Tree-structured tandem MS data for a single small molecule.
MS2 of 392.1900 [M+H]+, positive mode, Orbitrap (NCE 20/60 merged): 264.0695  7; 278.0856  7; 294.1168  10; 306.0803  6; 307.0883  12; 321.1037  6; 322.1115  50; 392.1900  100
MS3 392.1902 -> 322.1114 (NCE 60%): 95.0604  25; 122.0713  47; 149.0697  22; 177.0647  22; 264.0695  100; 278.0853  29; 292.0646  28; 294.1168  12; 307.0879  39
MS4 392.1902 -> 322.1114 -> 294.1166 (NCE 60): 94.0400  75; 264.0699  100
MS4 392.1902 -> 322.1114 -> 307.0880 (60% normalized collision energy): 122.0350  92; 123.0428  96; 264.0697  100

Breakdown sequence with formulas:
C19H24F2N5O2+ -(C5H10)-> C14H14F2N5O2+ -(CO)-> C13H14F2N5O+
C19H24F2N5O2+ -(C5H10)-> C14H14F2N5O2+ -(CH3)-> C13H11F2N5O2+
Question: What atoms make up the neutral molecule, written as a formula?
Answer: C19H23F2N5O2
Question: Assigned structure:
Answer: CC(C)CCN1c2nc(Nc3cc(F)c(O)c(F)c3)ncc2N(C)C(=O)C1C
Question: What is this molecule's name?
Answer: BI-D1870
